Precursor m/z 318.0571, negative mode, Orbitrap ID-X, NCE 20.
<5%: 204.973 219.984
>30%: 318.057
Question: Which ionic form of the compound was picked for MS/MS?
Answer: [M-H]-
Question: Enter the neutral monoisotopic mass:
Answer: 319.0645
Question: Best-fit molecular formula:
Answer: C13H18ClNO4S
Question: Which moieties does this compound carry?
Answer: alcohol, methoxy, sulfonamide, benzene ring, aryl chloride
Question: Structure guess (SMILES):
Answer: c1(S(=O)(=O)NCCC(O)C2CC2)ccc(OC)c(Cl)c1
